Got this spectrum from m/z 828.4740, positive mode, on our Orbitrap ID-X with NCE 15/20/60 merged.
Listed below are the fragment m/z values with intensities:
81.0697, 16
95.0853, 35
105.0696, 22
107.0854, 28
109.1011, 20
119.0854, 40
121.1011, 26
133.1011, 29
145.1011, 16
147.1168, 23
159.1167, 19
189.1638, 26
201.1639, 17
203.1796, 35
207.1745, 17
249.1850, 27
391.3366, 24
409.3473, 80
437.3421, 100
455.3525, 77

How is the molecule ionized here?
[M+NH4]+
Candidate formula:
C42H66O15
Structural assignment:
C1C=C2C3CC(C)(C)CCC3(C(=O)OC3OC(CO)C(O)C(O)C3O)CCC2(C)C2(C)CCC3C(C)(C)C(OC4OC(C(=O)O)C(O)C(O)C4O)C(O)CC3(C)C12
